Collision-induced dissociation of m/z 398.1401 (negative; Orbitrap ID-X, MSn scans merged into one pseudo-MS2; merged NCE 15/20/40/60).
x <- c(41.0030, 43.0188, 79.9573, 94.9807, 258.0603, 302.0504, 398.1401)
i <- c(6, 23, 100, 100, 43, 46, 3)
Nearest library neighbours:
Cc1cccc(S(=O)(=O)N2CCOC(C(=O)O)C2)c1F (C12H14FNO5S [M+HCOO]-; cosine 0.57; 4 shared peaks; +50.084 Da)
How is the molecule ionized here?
[M+Cl]-
So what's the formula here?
C19H26ClN3O2
Assign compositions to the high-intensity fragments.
43.0188 C2H3O-, 41.0030 C2HO-
Annotated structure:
Cn1cc(CCNC(=O)NC2CCC(CO)CC2)c2ccc(Cl)cc21
